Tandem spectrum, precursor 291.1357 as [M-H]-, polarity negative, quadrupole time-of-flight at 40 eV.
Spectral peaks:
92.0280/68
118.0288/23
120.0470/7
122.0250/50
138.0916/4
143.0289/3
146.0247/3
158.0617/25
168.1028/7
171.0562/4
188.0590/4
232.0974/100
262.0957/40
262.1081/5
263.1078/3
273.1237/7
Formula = C15H20N2O4
Groups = amide; nitro; benzene ring
Smiles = O1CCC(C(=O)NC(CC)c2cccc([N+](=O)[O-])c2)CC1
